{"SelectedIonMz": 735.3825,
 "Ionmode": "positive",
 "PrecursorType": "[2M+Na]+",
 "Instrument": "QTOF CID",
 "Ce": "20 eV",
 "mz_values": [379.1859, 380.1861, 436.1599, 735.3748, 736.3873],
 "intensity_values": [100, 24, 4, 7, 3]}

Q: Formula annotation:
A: C18H24N6O2
